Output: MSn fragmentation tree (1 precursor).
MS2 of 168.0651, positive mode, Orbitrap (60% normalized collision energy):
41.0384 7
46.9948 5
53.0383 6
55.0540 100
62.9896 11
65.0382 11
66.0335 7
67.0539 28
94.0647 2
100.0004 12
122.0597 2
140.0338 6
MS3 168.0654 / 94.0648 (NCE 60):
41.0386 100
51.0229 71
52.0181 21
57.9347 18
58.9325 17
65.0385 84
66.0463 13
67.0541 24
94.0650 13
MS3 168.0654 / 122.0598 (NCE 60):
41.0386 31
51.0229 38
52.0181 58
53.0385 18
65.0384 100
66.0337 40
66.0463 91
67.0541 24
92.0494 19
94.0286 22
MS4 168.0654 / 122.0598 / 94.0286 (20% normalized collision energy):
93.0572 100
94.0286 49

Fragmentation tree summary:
C8H10NO3+, minus C2H2O3 gives C6H8N+
C8H10NO3+, minus CH2O2 gives C7H8NO+, minus C2H4 gives C5H4NO+
adduct: [M+H]+
formula: C8H9NO3
smiles: c1(C(=O)O)coc(C2CCC2)n1
